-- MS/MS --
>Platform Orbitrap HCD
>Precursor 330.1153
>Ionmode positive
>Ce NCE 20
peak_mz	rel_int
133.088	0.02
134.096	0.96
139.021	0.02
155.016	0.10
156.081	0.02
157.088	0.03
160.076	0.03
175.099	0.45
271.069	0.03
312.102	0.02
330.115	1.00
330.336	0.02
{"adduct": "[M+H]+", "formula": "C18H19NO3S", "fragments": "175.099 C11H13NO+; 155.016 C7H7O2S+; 134.096 C9H12N+", "smiles": "C(=O)(CS(=O)(=O)c1ccc(C)cc1)N1c2ccccc2CC1C", "name": "2-methyl-1-{[(4-methylphenyl)sulfonyl]acetyl}indoline"}
